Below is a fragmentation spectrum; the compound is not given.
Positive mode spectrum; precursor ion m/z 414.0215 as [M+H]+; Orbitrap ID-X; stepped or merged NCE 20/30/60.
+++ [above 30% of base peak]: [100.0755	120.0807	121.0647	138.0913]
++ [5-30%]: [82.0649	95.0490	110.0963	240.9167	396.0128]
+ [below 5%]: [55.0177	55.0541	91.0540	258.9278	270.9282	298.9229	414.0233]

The [M+H]+ assignment implies a neutral mass of 414.0215 - 1.0073 = 413.0142 Da.
Elemental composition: C16H17BrClN3O3, +0.1 ppm, RDBE 9.
Going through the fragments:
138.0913 C8H12NO+, loss of C8H6BrClN2O2
121.0647 C8H9O+, loss of C8H9BrClN3O2
120.0807 C8H10N+, loss of C8H8BrClN2O3
110.0963 C7H12N+, loss of C9H6BrClN2O3
100.0755 C5H10NO+, loss of C11H8BrClN2O2
95.0490 C6H7O+, loss of C10H11BrClN3O2
82.0649 C5H8N+, loss of C11H10BrClN2O3
Proposed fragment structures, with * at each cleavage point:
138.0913 *CC(=O)CC1NCCCC1*
100.0755 *C1NCCCC1O
82.0649 *C1CCCNC1*
Identification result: Halofuginone (C16H17BrClN3O3) with SMILES O=C(CC1NCCCC1O)Cn1cnc2cc(Br)c(Cl)cc2c1=O.
Into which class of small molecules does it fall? Benzodiazines
Where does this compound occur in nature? Hydrangea febrifuga
